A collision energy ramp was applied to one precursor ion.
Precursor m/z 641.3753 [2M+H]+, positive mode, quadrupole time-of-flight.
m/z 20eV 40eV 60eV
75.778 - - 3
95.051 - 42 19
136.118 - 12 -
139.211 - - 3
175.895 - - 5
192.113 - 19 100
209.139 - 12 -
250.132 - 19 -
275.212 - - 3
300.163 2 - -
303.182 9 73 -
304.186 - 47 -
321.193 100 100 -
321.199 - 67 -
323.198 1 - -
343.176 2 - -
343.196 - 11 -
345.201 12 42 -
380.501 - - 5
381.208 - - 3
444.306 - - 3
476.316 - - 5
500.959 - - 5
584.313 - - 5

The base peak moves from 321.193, C16H25N4O3+, at the lowest energy to 192.113, C10H14N3O+, at the highest.
Q: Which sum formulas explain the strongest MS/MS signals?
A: 321.193 C16H25N4O3+, 303.182 C16H23N4O2+, 192.113 C10H14N3O+, 95.051 C6H7O+
Q: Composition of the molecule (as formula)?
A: C16H24N4O3
Q: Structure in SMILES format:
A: Cn1nc(C2CC(O)C(CNC(=O)C=C3CCC3)C2)n(C)c1=O
